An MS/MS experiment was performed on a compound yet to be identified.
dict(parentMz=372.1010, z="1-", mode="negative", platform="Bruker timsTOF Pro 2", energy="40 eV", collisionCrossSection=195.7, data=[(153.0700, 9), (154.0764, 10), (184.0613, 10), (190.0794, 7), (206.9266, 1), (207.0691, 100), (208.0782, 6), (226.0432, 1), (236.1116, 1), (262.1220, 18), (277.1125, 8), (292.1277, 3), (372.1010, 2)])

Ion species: [M-H]-. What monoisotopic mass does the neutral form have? 373.1081. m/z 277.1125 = C18H15NO2-. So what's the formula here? C20H20ClNO4. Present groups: carboxylic acid; amide; benzene ring; aryl chloride. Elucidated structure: O=C(NC(C(=O)O)C1CCCOC1)c1cc(-c2ccccc2)ccc1Cl.
